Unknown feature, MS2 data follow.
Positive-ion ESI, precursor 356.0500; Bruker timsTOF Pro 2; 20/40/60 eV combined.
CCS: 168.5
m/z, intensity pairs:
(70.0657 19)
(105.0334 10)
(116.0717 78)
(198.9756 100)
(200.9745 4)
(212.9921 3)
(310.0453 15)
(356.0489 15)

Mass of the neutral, [M+H]+ basis: 356.0500 - 1.0073 = 355.0427 Da
Allowing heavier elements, C15H18BrNO4 fits at +2.3 ppm (RDBE 7).
Product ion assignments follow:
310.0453 C14H17BrNO2+, loss of formic acid (or H2O + CO) (CH2O2)
212.9921 C9H10BrO+, loss of C6H9NO3
198.9756 C8H8BrO+, loss of C7H11NO3
116.0717 C5H10NO2+, loss of C10H9BrO2
105.0334 C7H5O+, loss of C8H14BrNO3
70.0657 C4H8N+, loss of C11H11BrO4; pyrrolinium (proline/pyrrolidine immonium)
Our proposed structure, COc1ccc(CCC(=O)N2CCCC2C(=O)O)cc1Br, matches the formula C15H18BrNO4.
